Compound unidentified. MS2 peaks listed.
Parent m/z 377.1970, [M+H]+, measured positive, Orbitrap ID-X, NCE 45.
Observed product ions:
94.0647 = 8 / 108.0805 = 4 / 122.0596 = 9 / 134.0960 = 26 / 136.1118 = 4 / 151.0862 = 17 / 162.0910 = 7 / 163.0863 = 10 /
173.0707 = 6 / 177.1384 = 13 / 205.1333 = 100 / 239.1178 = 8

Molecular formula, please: C22H24N4O2
Which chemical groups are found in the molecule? tertiary amine, benzene ring, pyridine, piperidine
Annotated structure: Cn1ccc(CN2CCC(n3nc(-c4ccccc4)ccc3=O)CC2)cc1=O
